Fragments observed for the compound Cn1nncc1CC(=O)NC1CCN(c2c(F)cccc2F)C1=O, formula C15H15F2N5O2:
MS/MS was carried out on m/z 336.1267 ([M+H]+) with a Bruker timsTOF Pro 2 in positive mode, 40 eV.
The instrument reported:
s (over 30%):
124.0513; 139.0873; 140.0319 [C7H4F2N+]; 142.0472 [C7H6F2N+]; 196.0579 [C10H8F2NO+]
m (5 to 30%):
96.0451; 148.0563 [C9H7FN+]; 167.0933; 168.0627 [C9H8F2N+]
w (up to 5%):
97.0642
CCS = 176.9
